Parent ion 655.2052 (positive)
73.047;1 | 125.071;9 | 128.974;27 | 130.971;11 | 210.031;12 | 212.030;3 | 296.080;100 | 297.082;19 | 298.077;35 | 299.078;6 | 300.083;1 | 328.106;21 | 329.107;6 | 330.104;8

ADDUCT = [2M+H]+
FORMULA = C14H18ClN3O4
PRECURSOR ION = C28H37Cl2N6O8+
FRAGMENTS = 328.106 C14H19ClN3O4+, 296.080 C13H15ClN3O3+, 128.974 C5H2ClO2+
SMILES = C(CN1C(=O)NC2CN(C(=O)c3ccoc3Cl)CCC21)OC
NAME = (3aR,7aS)-5-(2-chlorofuran-3-carbonyl)-1-(2-methoxyethyl)-octahydro-1H-imidazo[4,5-c]pyridin-2-one
INSTRUMENT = Bruker timsTOF Pro 2
COLLISION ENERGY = 60 eV
CCS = 236.1
